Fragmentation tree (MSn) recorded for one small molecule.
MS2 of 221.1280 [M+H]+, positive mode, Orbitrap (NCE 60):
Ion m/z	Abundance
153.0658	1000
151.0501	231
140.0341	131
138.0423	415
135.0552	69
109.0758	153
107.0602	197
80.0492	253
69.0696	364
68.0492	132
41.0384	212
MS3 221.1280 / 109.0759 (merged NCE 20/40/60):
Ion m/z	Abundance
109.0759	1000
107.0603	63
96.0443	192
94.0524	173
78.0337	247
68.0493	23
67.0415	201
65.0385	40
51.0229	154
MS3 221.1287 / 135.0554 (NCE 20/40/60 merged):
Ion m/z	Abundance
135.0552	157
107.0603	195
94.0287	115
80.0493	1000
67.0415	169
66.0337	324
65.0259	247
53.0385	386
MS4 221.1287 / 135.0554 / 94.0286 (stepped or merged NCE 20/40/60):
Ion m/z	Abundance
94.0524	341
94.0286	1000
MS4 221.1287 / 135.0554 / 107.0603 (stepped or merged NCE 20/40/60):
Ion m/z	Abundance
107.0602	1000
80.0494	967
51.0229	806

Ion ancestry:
C12H17N2O2+, minus C6H8O2 gives C6H9N2+
C12H17N2O2+, minus C5H10O gives C7H7N2O+, minus C2H3N gives C5H4NO+
C12H17N2O2+, minus C5H10O gives C7H7N2O+, minus CO gives C6H7N2+
{"formula": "C12H16N2O2", "smiles": "CN(c1cc(C(=O)O)ccn1)C1CCCC1"}
